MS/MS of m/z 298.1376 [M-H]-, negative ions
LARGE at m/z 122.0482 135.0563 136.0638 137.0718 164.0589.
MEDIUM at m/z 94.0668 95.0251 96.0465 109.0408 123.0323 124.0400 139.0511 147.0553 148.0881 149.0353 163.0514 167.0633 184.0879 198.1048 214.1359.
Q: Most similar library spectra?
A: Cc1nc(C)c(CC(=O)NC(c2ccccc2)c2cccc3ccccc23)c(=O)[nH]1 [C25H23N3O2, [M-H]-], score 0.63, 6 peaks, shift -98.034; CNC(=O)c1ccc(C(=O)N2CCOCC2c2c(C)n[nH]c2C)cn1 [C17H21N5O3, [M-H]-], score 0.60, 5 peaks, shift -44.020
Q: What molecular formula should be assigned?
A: C14H19F2N3O2
Q: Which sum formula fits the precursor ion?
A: C14H18F2N3O2-
Q: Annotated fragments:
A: 164.0589 C8H8N2O2-, 137.0718 C7H9N2O-, 136.0638 C7H8N2O-, 135.0563 C7H7N2O-, 122.0482 C6H6N2O-
Q: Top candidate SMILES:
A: Cc1noc(C2CC2)c1NC(=O)N1CCCC(F)(F)CC1
Q: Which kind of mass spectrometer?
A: Bruker timsTOF Pro 2
Q: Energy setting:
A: 40 eV
Q: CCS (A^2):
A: 167.8
